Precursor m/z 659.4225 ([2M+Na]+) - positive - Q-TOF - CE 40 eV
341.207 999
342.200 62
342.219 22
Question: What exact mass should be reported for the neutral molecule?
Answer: 318.2168
Question: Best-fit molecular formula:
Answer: C16H26N6O
